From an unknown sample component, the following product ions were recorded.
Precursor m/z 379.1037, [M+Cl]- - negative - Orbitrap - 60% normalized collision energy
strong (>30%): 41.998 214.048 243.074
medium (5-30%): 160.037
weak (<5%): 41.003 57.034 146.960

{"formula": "C16H19F3N2O3", "smiles": "CC(C)(C)OC(=O)N1CC(C(=O)Nc2cccc(C(F)(F)F)c2)C1"}
